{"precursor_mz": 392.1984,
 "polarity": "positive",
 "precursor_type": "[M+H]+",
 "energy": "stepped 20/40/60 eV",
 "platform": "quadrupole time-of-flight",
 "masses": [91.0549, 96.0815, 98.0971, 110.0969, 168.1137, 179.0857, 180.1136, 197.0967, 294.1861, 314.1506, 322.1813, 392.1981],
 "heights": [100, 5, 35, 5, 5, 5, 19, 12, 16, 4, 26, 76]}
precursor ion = C23H26N3O3+
fragments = 322.1813 C21H24NO2+, 98.0971 C6H12N+, 91.0549 C7H7+
diagnostic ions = 91.0549 = benzyl/tropylium
formula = C23H25N3O3
groups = amide, benzene ring
smiles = O=C(COc1ccccc1Cc1ccccc1)N1CCCCCC1c1ncon1
